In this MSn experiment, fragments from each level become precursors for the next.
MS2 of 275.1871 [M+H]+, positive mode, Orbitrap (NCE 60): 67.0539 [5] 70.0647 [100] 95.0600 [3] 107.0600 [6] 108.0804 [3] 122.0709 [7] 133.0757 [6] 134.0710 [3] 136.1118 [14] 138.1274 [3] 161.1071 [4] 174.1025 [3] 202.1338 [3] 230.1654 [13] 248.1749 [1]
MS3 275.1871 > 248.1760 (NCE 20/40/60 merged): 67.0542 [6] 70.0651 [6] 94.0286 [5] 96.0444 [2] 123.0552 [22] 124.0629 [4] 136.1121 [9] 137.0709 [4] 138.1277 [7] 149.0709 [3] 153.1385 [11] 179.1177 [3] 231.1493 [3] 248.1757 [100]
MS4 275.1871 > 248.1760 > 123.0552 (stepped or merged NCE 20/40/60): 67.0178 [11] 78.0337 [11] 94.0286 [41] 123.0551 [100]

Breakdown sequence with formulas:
C15H23N4O+ -(CHN)-> C14H22N3O+ -(C8H15N)-> C6H7N2O+
FORMULA	C15H22N4O
SMILES	NC(=O)c1cc(N2CCC(C3CCCN3)CC2)ccn1
